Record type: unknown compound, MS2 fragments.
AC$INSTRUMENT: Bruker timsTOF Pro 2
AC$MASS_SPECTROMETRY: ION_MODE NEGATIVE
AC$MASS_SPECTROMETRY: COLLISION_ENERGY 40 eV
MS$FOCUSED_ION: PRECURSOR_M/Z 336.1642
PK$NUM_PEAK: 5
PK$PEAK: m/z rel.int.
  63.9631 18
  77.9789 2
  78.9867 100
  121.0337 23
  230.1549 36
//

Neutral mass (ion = [M-H]-): 336.1642 + 1.0073 = 337.1715 Da.
For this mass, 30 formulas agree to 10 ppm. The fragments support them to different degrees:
C18H27NO3S +0.9 ppm, 100%
C12H28N5O2PS +4.0 ppm, 100%
C14H26F2N3O2P -4.7 ppm, 90%
C11H24FN7O2S +5.5 ppm, 100%
Result: C18H27NO3S (+0.9 ppm, RDBE 6). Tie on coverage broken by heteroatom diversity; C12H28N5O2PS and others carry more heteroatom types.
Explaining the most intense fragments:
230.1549 C15H20NO-, loss of C3H6O2S
121.0337 C4H9O2S-, loss of C14H17NO
78.9867 CH3O2S-, loss of C17H23NO
63.9631 O2S-, loss of C18H26NO
Proposed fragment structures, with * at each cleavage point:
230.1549 *CC(=O)NC1CCCCC1Cc1ccccc1
121.0337 *CS(=O)(=O)C(C)C
78.9867 *CS(*)(=O)=O
Conclusion: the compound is CC(C)S(=O)(=O)CC(=O)NC1CCCCC1Cc1ccccc1, formula C18H27NO3S.
